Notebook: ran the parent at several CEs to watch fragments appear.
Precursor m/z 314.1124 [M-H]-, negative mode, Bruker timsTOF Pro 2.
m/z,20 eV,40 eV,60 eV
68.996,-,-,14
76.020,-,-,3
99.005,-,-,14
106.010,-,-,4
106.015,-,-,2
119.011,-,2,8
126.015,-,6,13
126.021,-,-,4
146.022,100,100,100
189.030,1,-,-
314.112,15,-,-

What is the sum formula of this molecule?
C14H16F3N3O2
Canonical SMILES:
O=C(NCCC(=O)N1CCCC1)c1cnccc1C(F)(F)F
